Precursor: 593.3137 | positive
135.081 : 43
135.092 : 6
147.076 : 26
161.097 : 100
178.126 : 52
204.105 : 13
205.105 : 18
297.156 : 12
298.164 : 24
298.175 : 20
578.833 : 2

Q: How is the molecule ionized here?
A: [2M+H]+
Q: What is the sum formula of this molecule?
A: C18H20N2O2
Q: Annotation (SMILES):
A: COc1ccc2c(c1)CCCN(C(=O)Nc1ccccc1)C2
Q: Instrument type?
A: Bruker timsTOF Pro 2
Q: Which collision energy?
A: 60 eV
Q: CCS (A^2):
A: 237.9
